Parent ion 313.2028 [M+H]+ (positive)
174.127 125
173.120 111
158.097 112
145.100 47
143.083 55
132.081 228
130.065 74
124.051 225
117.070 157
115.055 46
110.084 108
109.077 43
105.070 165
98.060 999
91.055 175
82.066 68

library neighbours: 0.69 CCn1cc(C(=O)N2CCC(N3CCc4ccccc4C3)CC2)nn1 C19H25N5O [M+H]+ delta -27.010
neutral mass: 312.1950
formula: C18H24N4O
diagnostic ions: 91.055 = benzyl/tropylium
rdbe: 9
smiles: Cc1c(C(=O)N2CCC(C)(C)C(c3ccccc3)C2)nnn1C
name: 1-(1,5-dimethyl-1H-1,2,3-triazole-4-carbonyl)-4,4-dimethyl-3-phenylpiperidine
instrument: Bruker timsTOF Pro 2
collision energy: 40 eV
ccs: 174.0
